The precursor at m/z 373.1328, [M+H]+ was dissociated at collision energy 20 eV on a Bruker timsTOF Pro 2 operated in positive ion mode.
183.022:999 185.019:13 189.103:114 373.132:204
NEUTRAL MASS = 372.1241
FORMULA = C20H21ClN2O3
FRAGMENTS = 189.103 C11H13N2O+, 183.022 C9H8ClO2+
RDBE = 11
SMILES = CC(=O)Nc1cccc2c1CCN(Cc1cc(Cl)c3c(c1)OCCO3)C2
NAME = N-{2-[(8-chloro-2,3-dihydro-1,4-benzodioxin-6-yl)methyl]-1,2,3,4-tetrahydroisoquinolin-5-yl}acetamide
